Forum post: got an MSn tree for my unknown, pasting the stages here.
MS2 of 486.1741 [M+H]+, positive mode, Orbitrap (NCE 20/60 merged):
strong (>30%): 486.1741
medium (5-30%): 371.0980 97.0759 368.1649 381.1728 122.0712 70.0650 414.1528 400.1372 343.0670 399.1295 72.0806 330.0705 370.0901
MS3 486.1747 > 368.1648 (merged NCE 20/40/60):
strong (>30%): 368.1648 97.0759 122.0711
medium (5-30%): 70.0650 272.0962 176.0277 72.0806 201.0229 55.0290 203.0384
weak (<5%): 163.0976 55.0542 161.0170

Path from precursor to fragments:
C22H28N7O2S2+ -(C4H6O2S)-> C18H22N7S+
1. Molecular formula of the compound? C22H27N7O2S2
2. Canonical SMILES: CCOC(=O)CSc1nc2ccc(Nc3nc(N4CCCC4)nc(N4CCCC4)n3)cc2s1
